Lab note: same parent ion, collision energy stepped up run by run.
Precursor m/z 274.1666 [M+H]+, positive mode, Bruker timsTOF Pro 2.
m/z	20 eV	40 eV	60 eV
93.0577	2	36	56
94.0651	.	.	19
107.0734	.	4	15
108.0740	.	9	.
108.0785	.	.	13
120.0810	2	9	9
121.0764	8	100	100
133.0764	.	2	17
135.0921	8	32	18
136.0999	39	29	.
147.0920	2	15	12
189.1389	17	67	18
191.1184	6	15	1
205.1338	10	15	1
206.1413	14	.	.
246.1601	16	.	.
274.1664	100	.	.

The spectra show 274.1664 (C14H20N5O+) as the strongest signal at low energy, with 121.0764 (C7H9N2+) taking its place at high energy.
- What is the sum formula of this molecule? C14H19N5O
- SMILES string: OC1(Cn2ccnn2)CCCN(c2ccnc(C)c2)C1
